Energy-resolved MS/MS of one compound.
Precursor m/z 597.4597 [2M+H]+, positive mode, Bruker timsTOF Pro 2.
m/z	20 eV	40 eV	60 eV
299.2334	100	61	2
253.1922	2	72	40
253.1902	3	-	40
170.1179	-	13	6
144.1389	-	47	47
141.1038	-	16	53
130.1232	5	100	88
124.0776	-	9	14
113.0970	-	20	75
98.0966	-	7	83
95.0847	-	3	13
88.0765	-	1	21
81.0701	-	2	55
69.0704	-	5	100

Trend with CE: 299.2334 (C16H31N2O3+) dominant early, 69.0704 (C5H9+) dominant late.
Q: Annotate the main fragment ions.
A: 299.2334 C16H31N2O3+; 253.1922 C14H25N2O2+; 170.1179 C9H16NO2+; 144.1389 C8H18NO+; 141.1038 C7H13N2O+; 130.1232 C7H16NO+; 124.0776 C7H10NO+; 113.0970 C7H13O+
Q: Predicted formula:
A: C16H30N2O3
Q: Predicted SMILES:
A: CCOC1CC(CCNC(=O)NC2CC(C)OC(C)C2)C1
Q: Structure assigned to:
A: 1-(2,6-dimethyloxan-4-yl)-3-[2-(3-ethoxycyclobutyl)ethyl]urea
